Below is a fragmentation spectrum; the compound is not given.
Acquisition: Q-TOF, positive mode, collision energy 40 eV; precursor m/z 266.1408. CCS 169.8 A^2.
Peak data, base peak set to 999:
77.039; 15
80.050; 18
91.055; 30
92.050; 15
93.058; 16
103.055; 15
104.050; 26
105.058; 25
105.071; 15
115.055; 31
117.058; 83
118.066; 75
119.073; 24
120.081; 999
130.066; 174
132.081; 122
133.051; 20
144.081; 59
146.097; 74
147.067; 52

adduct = [M+H]+
formula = C15H15N5
groups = aniline nitrogen, nitrile, pyridine, piperidine, pyrimidine
smiles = N#Cc1cc(N2CCCC(c3ccncc3)C2)ncn1
